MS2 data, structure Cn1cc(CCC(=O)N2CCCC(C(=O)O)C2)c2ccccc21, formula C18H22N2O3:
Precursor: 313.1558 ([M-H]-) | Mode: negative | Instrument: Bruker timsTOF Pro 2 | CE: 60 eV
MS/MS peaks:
minor: m/z 143.1175
intermediate: m/z 128.0496 128.0718 130.0675
dominant: m/z 142.0667 156.0817
